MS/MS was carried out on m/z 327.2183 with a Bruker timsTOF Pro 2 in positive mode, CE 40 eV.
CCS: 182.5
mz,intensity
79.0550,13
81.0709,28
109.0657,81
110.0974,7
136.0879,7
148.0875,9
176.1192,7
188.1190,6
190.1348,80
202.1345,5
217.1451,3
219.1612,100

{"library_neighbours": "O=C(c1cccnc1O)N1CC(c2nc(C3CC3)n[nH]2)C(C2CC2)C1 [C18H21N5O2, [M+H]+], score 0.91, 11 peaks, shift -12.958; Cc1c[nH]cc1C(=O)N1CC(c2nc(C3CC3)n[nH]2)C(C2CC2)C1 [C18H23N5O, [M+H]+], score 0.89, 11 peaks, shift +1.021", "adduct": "[M+H]+", "candidate_formulas": "C19H26N4O (+1.1 ppm), C15H31FO6 (+1.7 ppm), C16H27FN4O2 (-2.4 ppm), C14H32FN2O3P (-7.5 ppm), C13H31ClN4O3 (+7.8 ppm); 22 CHNOPSFCl formulas within 10 ppm", "formula": "C19H26N4O", "fragments": "219.1612 C12H19N4+, 190.1348 C11H16N3+, 109.0657 C7H9O+", "smiles": "O=C(C=C1CCCC1)N1CC(c2nc(C3CC3)n[nH]2)C(C2CC2)C1"}
